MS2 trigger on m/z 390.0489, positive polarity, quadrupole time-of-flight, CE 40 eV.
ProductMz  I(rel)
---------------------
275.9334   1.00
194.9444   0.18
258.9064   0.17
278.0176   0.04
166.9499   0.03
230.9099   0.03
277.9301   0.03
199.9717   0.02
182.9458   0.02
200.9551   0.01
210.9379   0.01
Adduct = [M+H]+
Neutral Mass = 389.0409
Formula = C14H20BrN3O3S
Precursor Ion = C14H21BrN3O3S+
Fragments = 278.0176 C13H13BrNO+; 275.9334 C8H7BrNO3S+; 258.9064 C8H4BrO3S+; 194.9444 C8H4BrO+; 166.9499 C7H4Br+
Smiles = CNC1CCN(C(=O)c2cc(Br)cc(S(N)(=O)=O)c2C)CC1
Name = 5-bromo-2-methyl-3-[4-(methylamino)piperidine-1-carbonyl]benzene-1-sulfonamide
